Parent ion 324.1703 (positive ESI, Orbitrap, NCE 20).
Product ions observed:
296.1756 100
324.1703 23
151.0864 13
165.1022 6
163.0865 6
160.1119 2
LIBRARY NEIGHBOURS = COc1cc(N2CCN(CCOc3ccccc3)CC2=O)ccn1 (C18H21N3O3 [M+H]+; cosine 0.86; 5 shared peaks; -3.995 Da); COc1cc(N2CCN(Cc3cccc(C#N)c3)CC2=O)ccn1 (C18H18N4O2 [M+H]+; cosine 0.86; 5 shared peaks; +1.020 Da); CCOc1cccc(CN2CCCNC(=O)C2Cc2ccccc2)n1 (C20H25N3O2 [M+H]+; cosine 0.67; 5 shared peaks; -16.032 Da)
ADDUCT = [M+H]+
NEUTRAL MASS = 323.1634
FORMULA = C19H21N3O2
PRECURSOR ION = C19H22N3O2+
NEUTRAL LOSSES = CO (carbon monoxide) to 296.1756
SMILES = C1c2ccccc2CC1N1CCN(c2ccnc(OC)c2)C(=O)C1
